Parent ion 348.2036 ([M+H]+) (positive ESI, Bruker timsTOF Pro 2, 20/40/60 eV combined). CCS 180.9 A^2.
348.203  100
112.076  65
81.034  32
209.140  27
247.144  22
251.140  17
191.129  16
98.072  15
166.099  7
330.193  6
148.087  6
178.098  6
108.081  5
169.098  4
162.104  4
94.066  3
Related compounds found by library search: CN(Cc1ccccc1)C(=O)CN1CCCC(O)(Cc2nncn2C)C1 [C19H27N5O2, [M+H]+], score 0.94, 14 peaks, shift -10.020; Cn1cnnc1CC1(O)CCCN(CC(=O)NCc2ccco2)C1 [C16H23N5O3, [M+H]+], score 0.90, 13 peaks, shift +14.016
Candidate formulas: C17H25N5O3 (+1.7 ppm), C17H33NO2S2 (+3.0 ppm), C13H29F3N3O2P (+4.0 ppm); 24 CHNOPSFCl formulas within 10 ppm
Neutral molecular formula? C17H25N5O3
Formula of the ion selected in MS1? C17H26N5O3+
Main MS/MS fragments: 209.140 C10H17N4O+; 112.076 C6H10NO+; 81.034 C5H5O+
What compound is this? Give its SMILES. CN(Cc1ccco1)C(=O)CN1CCCC(O)(Cc2nncn2C)C1
